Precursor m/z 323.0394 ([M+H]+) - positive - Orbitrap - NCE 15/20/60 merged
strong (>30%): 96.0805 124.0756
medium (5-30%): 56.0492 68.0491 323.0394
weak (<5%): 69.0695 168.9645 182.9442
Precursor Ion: C14H16BrN2O2+
Formula: C14H15BrN2O2
Rdbe: 8
Groups: amide; lactam; benzene ring; aryl bromide
Smiles: O=C(NC1CC(=O)N(C2CC2)C1)c1ccc(Br)cc1
